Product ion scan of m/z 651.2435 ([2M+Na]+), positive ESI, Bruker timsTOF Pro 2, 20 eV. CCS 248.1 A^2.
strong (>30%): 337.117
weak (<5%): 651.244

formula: C17H18N2O4
precursor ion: C34H36N4NaO8+
